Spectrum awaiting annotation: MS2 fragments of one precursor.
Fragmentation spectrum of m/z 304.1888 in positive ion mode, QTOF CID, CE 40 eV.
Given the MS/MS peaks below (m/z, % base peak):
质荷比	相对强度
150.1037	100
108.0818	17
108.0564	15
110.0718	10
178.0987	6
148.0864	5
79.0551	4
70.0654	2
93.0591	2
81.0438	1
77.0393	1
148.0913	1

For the [M+H]+ case the neutral comes to 304.1888 - 1.0073 = 303.1815 Da.
Exam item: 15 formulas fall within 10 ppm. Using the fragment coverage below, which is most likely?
C11H22FN7O2 -1.2 ppm, 97%
C16H24F3NO +1.7 ppm, 95%
C14H21N7O +2.5 ppm, 99%
C12H26N5O2P -2.9 ppm, 96%
C18H25NO3 -6.3 ppm, 98%
Peak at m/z 81.0438: consistent with C4H5N2+ from C14H21N7O, impossible for C18H25NO3.
Top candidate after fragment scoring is C14H21N7O at +2.5 ppm with RDBE 8.
Interpreting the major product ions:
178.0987 C9H12N3O+, loss of C5H10N4
150.1037 C8H12N3+, loss of C6H10N4O
148.0864 C8H10N3+, loss of C6H12N4O
110.0718 C5H8N3+, loss of C9H14N4O
108.0564 C5H6N3+, loss of C9H16N4O
Give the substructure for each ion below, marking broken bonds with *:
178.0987 *C1CCCN(c2cnn(C)c2)C1=O
110.0718 *CN(*)c1cnn(C)c1
108.0564 *CN(*)c1cnn(C)c1
Output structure CCNCc1cn(C2CCCN(c3cnn(C)c3)C2=O)nn1, formula C14H21N7O.
